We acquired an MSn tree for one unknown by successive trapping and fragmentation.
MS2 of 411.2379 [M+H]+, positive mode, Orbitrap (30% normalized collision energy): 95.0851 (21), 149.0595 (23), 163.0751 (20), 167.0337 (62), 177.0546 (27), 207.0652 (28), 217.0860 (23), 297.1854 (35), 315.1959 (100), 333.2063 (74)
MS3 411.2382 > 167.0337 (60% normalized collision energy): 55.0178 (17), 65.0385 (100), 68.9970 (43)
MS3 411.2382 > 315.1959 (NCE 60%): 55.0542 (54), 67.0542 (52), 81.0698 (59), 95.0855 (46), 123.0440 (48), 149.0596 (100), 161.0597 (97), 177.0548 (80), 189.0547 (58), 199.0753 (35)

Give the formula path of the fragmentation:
C22H35O7+ -(C14H28O3)-> C8H7O4+
C22H35O7+ -(C2H8O4)-> C20H27O3+
Question: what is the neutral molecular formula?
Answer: C22H34O7
Question: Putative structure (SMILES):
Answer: C(C)(O)CCCCCCCCCC(Cc1cc(O)cc(O)c1C(=O)O)OC(C)=O
Question: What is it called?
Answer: 2-[(2R,12S)-2-acetyloxy-12-hydroxytridecyl]-4,6-dihydroxybenzoic acid
